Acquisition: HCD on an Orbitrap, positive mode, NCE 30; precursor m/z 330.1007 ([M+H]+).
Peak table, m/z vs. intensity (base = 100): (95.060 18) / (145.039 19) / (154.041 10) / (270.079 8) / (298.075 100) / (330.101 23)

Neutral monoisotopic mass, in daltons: 329.0931. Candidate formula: C17H16ClN3O2. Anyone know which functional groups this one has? methoxy, benzene ring, pyridine, pyrimidine, aryl chloride. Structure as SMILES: COC(CNc1cc(=O)n2ccccc2n1)c1ccccc1Cl.
